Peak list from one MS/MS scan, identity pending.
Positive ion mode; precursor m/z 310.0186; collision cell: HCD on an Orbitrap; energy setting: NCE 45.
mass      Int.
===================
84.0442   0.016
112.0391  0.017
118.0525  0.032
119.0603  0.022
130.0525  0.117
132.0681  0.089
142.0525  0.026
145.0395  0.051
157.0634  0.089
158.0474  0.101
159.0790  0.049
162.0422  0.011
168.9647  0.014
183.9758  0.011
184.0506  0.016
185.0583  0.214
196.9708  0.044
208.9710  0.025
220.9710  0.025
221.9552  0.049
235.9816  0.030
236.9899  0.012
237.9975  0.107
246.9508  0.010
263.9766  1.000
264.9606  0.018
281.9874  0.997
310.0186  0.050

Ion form [M+H]+; neutral M computed as 310.0186 - 1.0073 = 309.0113.
Allowing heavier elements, C12H12BrN3O2 fits at +0.1 ppm (RDBE 8).
Top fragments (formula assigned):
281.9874 C10H9BrN3O2+, loss of ethylene (C2H4)
263.9766 C10H7BrN3O+, loss of ethanol (C2H6O)
237.9975 C9H9BrN3+, loss of C3H4O2
235.9816 C9H7BrN3+, loss of C3H6O2
185.0583 C10H7N3O+, loss of C2H6BrO
159.0790 C9H9N3+, loss of C3H4BrO2
157.0634 C9H7N3+, loss of C3H6BrO2
Confirmed: CCOC(=O)c1cnn(-c2cccc(Br)c2)c1N (C12H12BrN3O2).
